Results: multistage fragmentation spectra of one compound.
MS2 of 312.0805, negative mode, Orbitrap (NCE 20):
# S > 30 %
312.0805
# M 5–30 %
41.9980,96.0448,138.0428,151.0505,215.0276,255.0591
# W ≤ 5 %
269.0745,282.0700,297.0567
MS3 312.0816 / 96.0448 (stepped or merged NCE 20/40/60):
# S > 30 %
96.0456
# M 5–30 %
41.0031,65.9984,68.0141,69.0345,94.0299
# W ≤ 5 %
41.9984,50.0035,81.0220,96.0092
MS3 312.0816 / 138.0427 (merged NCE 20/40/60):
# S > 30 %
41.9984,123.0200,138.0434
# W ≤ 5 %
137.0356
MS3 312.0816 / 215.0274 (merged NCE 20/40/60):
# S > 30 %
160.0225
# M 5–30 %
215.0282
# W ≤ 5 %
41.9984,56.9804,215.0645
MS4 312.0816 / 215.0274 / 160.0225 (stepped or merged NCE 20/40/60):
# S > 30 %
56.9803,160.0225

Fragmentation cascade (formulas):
C16H14N3O2S-, minus C11H8N2OS gives C5H6NO-
C16H14N3O2S-, minus C10H8NS gives C6H6N2O2-
C16H14N3O2S-, minus C5H7NO gives C11H7N2OS-, minus C2HNO gives C9H6NS-
adduct	[M-H]-
formula	C16H15N3O2S
smiles	Cc1noc(C)c1C(=O)NCc1ccnc(-c2cccs2)c1
